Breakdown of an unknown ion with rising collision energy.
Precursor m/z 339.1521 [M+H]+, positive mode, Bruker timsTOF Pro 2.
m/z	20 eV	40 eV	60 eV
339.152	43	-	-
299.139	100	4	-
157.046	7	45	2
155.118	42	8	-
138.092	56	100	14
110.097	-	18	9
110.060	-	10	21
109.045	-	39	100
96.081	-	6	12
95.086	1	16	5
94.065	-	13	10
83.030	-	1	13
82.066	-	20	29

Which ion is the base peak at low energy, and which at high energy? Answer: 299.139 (C17H19N2O3+) and 109.045 (C7H6F+), respectively.
- Provide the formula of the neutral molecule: C17H20F2N2O3
- Molecule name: 2-[2-(difluoromethoxy)phenyl]-N-{6-oxo-5-azaspiro[3.5]nonan-9-yl}acetamide
- Structure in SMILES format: O=C(Cc1ccccc1OC(F)F)NC1CCC(=O)NC12CCC2
